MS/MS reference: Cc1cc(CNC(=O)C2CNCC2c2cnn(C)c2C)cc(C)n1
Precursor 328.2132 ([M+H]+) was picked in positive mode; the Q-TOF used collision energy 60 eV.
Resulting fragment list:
107.073 240
108.081 583
109.077 384
123.092 203
135.092 999
136.099 504
149.072 345
CCS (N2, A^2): 182.8
